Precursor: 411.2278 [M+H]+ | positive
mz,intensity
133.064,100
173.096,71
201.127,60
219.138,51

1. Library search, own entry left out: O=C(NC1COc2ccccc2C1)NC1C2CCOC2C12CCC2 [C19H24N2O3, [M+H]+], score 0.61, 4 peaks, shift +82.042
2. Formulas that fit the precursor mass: C24H30N2O4 (-0.1 ppm), C16H31F5N2O4 (+0.3 ppm), C21H34ClF3O2 (+1.4 ppm), C12H30F4N8OS (+1.4 ppm), C17H30N8O2S (-1.8 ppm); 39 CHNOPSFCl formulas within 5 ppm
3. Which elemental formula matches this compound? C24H30N2O4
4. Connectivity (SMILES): CCOc1ccc(C2(CNC(=O)NC3CCc4c(O)cccc43)CCOCC2)cc1
5. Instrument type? Orbitrap ID-X
6. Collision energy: NCE 30
